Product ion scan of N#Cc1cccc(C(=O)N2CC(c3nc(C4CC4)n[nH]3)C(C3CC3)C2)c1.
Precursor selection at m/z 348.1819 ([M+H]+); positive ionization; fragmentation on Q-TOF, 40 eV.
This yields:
102.034 239 C7H4N+
130.029 999 C8H4NO+
136.087 34 C7H10N3+
148.087 41 C8H10N3+
174.104 37 C10H12N3+
189.114 44 C10H13N4+
190.134 143 C11H16N3+
202.135 76 C12H16N3+
